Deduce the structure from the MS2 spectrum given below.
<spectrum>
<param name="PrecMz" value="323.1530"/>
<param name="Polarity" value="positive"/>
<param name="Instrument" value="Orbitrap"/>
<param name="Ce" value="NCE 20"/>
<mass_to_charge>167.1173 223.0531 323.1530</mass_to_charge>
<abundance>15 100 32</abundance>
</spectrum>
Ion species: [M+H]+
Neutral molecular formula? C15H22N4O2S
Functional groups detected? amide; tertiary amine; thioether; piperazine; pyrimidine
Translate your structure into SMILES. Cc1nc2n(c(=O)c1C)C(CC(=O)N1CCN(C)CC1)CS2
